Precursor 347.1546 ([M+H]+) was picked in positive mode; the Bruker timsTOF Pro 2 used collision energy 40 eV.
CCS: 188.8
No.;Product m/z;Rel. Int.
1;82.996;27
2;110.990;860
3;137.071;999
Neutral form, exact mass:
346.1463
Which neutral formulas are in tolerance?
C14H23FN4O3S (-0.5 ppm), C15H29Cl2FO3 (-1.3 ppm), C17H22N4O2S (+2.8 ppm), C9H26N6O4S2 (+4.7 ppm), C12H22F4N4OS (+6.6 ppm); 69 CHNOPSFCl formulas within 10 ppm
Based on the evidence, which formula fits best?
C17H22N4O2S
Equivalents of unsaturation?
9
Present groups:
amide; piperidine; thiophene; pyrazole
Proposed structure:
c1c(CC)nn(C)c1C(=O)N1CCC(NC(=O)c2ccsc2)CC1
